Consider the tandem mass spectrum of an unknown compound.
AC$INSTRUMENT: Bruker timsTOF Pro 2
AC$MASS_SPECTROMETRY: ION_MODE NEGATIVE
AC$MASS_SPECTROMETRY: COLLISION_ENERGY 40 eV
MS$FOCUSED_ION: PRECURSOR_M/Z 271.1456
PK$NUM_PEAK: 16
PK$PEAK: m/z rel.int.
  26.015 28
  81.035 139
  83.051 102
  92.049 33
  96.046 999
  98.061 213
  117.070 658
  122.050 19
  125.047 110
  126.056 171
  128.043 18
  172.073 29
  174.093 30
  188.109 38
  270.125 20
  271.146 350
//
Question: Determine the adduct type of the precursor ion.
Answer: [M-H]-
Question: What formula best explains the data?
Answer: C16H20N2O2
Question: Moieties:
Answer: amide; lactam; benzene ring
Question: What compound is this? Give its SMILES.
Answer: O=C1CCCC(C(=O)NCc2ccc(C3CC3)cc2)N1
